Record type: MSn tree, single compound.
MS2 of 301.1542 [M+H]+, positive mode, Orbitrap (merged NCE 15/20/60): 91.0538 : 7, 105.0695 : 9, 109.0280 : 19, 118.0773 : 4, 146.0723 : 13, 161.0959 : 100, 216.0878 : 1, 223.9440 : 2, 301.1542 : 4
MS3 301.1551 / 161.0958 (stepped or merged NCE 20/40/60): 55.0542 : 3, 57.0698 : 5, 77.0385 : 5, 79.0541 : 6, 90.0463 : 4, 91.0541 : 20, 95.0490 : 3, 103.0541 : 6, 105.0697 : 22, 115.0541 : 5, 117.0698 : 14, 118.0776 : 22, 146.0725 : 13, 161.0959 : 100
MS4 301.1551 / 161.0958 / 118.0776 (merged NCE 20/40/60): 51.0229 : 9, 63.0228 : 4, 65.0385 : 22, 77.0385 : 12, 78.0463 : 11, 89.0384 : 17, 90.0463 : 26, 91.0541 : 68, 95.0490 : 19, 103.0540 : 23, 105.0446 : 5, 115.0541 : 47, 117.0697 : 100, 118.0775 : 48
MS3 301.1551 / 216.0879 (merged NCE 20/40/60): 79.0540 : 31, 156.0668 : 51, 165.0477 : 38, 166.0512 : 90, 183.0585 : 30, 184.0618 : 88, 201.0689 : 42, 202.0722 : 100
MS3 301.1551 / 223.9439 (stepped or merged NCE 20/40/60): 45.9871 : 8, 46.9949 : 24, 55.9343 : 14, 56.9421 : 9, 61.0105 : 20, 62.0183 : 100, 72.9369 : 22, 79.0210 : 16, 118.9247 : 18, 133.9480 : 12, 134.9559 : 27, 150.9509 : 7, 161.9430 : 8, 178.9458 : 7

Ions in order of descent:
C17H21N2O3+, minus C6H8N2O2 gives C11H13O+, minus C2H3O gives C9H10+
C17H21N2O3+, minus C5H9O gives C12H12N2O2+
What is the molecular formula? C17H20N2O3. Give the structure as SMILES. Cc1occc1C(=O)NNC(=O)c1ccc(C(C)(C)C)cc1.
